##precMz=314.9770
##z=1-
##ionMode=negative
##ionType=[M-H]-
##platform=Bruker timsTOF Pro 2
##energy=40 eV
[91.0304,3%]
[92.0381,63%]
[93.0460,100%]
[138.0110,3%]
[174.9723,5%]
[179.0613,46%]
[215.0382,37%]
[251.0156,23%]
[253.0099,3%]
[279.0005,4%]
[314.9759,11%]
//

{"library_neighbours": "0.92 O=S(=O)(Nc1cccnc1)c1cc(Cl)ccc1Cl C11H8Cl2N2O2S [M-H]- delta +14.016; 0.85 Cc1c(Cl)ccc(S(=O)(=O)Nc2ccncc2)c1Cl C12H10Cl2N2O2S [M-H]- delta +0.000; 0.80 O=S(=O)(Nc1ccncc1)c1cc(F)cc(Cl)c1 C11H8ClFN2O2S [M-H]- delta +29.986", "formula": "C12H10Cl2N2O2S", "fragments": "279.0005 C12H8ClN2O2S-, 93.0460 C5H5N2-, 92.0381 C5H4N2-, 91.0304 C5H3N2-", "neutral_losses": "ClH (hydrogen chloride) to 279.0005", "groups": "sulfonamide, benzene ring, pyridine, aryl chloride", "smiles": "Cc1cc(S(=O)(=O)Nc2ccncc2)c(Cl)cc1Cl"}
